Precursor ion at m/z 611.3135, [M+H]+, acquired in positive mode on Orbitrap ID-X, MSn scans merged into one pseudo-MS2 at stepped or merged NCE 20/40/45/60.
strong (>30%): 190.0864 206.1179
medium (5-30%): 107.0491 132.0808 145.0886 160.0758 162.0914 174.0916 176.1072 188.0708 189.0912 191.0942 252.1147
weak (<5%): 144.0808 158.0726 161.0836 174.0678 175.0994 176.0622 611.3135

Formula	C37H42N2O6
Fragments	206.1179 C12H16NO2+, 191.0942 C11H13NO2+, 190.0864 C11H12NO2+, 162.0914 C10H12NO+, 145.0886 C10H11N+
Smiles	COc1cc2c(cc1OC)C(Cc1ccc(O)c(Oc3cc4c(cc3OC)CCN(C)C4Cc3ccc(O)cc3)c1)N(C)CC2
Name	Liensinine
Reported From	Nelumbo nucifera
